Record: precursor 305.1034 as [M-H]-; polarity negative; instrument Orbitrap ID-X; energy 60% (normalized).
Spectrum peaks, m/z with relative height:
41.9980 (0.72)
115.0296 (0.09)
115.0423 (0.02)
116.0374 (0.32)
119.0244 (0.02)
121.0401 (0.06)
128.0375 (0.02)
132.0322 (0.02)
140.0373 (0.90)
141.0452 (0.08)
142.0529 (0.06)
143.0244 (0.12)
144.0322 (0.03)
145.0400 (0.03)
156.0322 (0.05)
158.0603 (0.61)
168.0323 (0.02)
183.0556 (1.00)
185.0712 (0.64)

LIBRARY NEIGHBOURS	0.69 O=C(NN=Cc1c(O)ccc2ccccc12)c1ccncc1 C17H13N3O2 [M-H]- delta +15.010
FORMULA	C17H14N4O2
FRAGMENTS	185.0712 C11H9N2O-, 183.0556 C11H7N2O-, 158.0603 C10H8NO-, 142.0529 C9H6N2-, 141.0452 C9H5N2-, 140.0373 C9H4N2-, 121.0401 C6H5N2O-, 41.9980 CNO-
DIAGNOSTIC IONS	41.9980 = cyanate
GROUPS	amide; ketone; benzene ring; pyridine; indole
NAME	N'-[(5-acetyl-1H-indol-3-yl)methylene]isonicotinohydrazide
SMILES	CC(=O)c1ccc2[nH]cc(C=NNC(=O)c3ccncc3)c2c1
